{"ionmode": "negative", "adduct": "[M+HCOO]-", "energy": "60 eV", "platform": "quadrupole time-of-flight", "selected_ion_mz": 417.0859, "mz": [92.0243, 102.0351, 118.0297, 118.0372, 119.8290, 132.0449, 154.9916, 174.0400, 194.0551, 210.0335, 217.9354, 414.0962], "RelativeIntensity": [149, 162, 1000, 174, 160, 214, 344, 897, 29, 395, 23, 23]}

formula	C19H17ClN2O4
fragments	210.0335 C10H9ClNO2-, 154.9916 C7H4ClO2-, 132.0449 C8H6NO-, 118.0297 C7H4NO-, 102.0351 C7H4N-
rdbe	12
groups	amide, benzene ring, aryl chloride
smiles	c12cc(CNC(=O)Cc3noc4ccccc34)cc(Cl)c1OCCCO2
